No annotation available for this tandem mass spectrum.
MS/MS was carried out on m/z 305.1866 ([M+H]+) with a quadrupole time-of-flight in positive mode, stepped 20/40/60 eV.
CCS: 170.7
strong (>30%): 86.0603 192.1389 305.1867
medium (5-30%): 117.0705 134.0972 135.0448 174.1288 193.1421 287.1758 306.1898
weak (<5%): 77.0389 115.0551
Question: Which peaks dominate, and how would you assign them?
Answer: 287.1758 C17H23N2O2+, 192.1389 C12H18NO+, 174.1288 C12H16N+, 135.0448 C8H7O2+, 134.0972 C9H12N+, 117.0705 C9H9+, 115.0551 C9H7+, 86.0603 C4H8NO+
Question: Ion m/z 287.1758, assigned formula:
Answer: C17H23N2O2+
Question: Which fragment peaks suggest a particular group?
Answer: 77.0389 = phenyl
Question: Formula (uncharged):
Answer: C17H24N2O3
Question: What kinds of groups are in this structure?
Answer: amide, secondary amine, benzene ring, morpholine
Question: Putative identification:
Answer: 5-methyl-2-(2-methylphenyl)-4-(morpholine-2-carbonyl)morpholine
Question: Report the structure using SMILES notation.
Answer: Cc1ccccc1C1CN(C(=O)C2CNCCO2)C(C)CO1
